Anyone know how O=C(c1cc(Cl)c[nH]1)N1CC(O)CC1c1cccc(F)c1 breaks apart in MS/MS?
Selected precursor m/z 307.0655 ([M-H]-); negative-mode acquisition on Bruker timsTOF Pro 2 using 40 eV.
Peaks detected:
> 30 %: 99.996 [C4H3ClN-]
5–30 %: 95.030 [C6H4F-] 127.992 143.002 [C5H4ClN2O-] 143.988 157.019 167.003 168.023 233.077 289.054 [C15H11ClFN2O-]
≤ 5 %: 136.056 [C8H7FN-]
